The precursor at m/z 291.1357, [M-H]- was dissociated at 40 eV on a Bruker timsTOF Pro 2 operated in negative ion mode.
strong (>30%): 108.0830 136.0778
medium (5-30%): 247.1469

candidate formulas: C15H20N2O4 (+2.3 ppm), C13H25FN2S2 (-4.6 ppm), C15H21ClN4 (-8.6 ppm); 23 CHNOPSFCl formulas within 10 ppm
formula: C15H20N2O4
neutral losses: CO2 (carbon dioxide) to 247.1469
smiles: CC(C)c1cc(C(=O)N2CC(C)C(C(=O)O)C2)cc(O)n1
